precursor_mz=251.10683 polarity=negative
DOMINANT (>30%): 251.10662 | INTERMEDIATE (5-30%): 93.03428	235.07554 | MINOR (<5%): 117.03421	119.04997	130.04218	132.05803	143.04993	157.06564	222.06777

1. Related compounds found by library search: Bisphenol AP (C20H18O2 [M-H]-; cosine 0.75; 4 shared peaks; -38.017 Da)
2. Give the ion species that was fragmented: [M-H]-
3. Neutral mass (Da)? 252.1150
4. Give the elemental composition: C17H16O2
5. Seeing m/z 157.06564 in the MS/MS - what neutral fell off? C6H6O
6. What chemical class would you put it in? Lignans, neolignans and related compounds
7. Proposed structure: C=CC(C=Cc1ccc(O)cc1)c1ccc(O)cc1
8. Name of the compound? (-)-nyasol
9. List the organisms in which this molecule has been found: Anemarrhena asphodeloides, Hypoxis angustifolia, Drimiopsis burkei and others
10. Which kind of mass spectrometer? Orbitrap ID-X
11. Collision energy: NCE 20/45/60 merged
